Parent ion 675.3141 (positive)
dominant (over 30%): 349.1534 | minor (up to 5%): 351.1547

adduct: [2M+Na]+
formula: C19H22N2O3
instrument: Bruker timsTOF Pro 2
collision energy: 20 eV
ccs: 246.9
